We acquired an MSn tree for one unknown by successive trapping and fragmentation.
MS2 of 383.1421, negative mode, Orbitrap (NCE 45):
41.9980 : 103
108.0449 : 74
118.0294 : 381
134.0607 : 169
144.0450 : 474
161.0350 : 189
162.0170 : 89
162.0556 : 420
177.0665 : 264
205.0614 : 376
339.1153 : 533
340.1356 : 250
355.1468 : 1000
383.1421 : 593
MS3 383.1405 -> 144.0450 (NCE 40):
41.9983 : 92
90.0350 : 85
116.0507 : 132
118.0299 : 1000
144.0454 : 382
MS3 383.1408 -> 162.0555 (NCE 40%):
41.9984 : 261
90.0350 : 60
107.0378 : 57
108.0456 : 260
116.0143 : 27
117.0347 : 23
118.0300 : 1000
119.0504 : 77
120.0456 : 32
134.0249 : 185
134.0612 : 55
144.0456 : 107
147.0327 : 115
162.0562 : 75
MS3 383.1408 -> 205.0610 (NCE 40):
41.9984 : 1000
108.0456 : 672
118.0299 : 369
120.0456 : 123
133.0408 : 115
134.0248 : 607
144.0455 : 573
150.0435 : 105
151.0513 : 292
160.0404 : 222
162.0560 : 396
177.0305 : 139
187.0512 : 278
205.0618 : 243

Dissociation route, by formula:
C21H20FN2O4- -(C12H14FNO3)-> C9H6NO-
C21H20FN2O4- -(C12H12FNO2)-> C9H8NO2-
C21H20FN2O4- -(C11H11FO)-> C10H9N2O3-
ADDUCT	[M-H]-
FORMULA	C21H21FN2O4
SMILES	C(=O)(NC1(c2ccc(F)cc2)CCOCC1)c1cccc2c1OC(C)C(=O)N2
